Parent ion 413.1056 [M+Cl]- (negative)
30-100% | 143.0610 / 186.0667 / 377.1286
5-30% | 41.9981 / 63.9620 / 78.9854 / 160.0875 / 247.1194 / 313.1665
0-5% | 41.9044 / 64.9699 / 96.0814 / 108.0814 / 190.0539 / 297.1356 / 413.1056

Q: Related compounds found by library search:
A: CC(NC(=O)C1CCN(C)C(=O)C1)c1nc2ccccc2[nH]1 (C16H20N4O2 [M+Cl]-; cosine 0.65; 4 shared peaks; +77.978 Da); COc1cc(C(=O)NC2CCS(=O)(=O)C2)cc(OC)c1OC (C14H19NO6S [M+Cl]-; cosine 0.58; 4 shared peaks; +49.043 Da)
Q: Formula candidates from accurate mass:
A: C17H22N4O4S (+0.1 ppm), C19H29Cl2FS (+2.9 ppm), C20H21F3N2S (-4.1 ppm); 66 CHNOPSFCl formulas within 5 ppm
Q: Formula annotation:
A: C17H22N4O4S
Q: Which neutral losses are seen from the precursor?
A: ClH (hydrogen chloride) to 377.1286
Q: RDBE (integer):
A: 9
Q: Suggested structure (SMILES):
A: C(C)(NC(=O)N1CCOC2(CCS(=O)(=O)C2)C1)c1nc2ccccc2[nH]1
Q: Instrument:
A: Orbitrap ID-X
Q: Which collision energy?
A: merged NCE 20/30/60
